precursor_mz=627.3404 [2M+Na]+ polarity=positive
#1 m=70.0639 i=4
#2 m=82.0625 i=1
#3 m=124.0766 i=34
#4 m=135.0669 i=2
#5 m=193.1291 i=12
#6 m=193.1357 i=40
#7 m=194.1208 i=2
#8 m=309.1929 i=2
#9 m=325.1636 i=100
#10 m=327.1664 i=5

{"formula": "C16H22N4O2", "fragments": "325.1636 C16H22N4NaO2+, 124.0766 C7H10NO+, 70.0639 C4H8N+", "diagnostic_ions": "70.0639 = pyrrolinium (proline/pyrrolidine immonium)", "smiles": "CC(C)c1cnc(CN2CCCC2c2noc(C3CC3)n2)o1", "instrument": "Bruker timsTOF Pro 2", "collision_energy": "20/40/60 eV combined", "ccs": "248.0"}
